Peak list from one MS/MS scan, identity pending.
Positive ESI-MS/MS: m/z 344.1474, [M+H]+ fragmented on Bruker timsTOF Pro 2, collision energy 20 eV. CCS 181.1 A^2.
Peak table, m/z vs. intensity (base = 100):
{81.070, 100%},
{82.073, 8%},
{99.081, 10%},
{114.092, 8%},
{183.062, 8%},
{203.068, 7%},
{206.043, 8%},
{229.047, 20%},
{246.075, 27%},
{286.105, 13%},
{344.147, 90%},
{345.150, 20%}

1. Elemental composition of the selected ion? C17H21F3NO3+
2. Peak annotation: 286.105 C14H15F3NO2+, 246.075 C11H11F3NO2+, 229.047 C11H8F3O2+, 206.043 C8H7F3NO2+, 183.062 C10H9F2O+, 114.092 C6H12NO+, 99.081 C6H11O+, 81.070 C6H9+
3. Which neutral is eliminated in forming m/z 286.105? C3H6O
4. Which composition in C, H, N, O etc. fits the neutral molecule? C17H20F3NO3
5. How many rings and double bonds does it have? 7
6. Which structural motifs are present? amide, alcohol, benzene ring, trifluoromethyl
7. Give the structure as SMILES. C=CCOc1ccc(C(F)(F)F)cc1C(=O)NC1CCC(O)CC1
